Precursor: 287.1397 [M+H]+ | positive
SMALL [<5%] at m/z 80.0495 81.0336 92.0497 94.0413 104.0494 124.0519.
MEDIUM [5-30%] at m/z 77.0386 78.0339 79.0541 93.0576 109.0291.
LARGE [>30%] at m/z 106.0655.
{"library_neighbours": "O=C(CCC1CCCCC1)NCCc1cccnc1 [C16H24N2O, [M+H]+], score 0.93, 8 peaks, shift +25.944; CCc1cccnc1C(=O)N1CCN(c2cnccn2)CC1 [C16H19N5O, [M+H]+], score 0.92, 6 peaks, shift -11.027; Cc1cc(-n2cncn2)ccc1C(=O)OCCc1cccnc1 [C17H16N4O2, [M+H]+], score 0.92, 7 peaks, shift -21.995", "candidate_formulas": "C9H18N8OS (0.0 ppm), C16H18N2O3 (+2.4 ppm), C8H23ClN6OS (-6.4 ppm), C11H18F4N2O2 (+6.9 ppm); 30 CHNOPSFCl formulas within 10 ppm", "formula": "C16H18N2O3", "precursor_ion": "C16H19N2O3+", "fragments": "106.0655 C7H8N+, 93.0576 C6H7N+, 80.0495 C5H6N+, 79.0541 C6H7+, 78.0339 C5H4N+, 77.0386 C6H5+", "diagnostic_ions": "77.0386 = phenyl", "groups": "amide; methoxy; benzene ring; pyridine", "smiles": "COc1ccc(C(=O)NCCc2cccnc2)cc1OC", "instrument": "Bruker timsTOF Pro 2", "collision_energy": "60 eV", "ccs": "172.7"}
